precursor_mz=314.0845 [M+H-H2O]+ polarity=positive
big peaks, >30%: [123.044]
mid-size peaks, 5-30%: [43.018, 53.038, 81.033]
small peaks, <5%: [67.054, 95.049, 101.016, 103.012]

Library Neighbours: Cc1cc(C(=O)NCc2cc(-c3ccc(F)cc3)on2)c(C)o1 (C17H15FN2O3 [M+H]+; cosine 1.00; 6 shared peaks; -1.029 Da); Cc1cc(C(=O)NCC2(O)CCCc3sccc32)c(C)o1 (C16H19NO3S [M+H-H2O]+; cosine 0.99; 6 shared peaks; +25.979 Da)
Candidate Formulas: C17H17NO4S (-0.1 ppm), C18H10FN5O (+2.6 ppm), C10H14FN7O3S (+4.5 ppm); 33 CHNOPSFCl formulas within 5 ppm
Formula: C17H17NO4S
Fragments: 123.044 C7H7O2+; 81.033 C5H5O+; 53.038 C4H5+; 43.018 C2H3O+
Rdbe: 10
Smiles: Cc1cc(C(=O)NCC(O)(c2ccsc2)c2ccco2)c(C)o1
Instrument: Orbitrap ID-X
Collision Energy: NCE 60
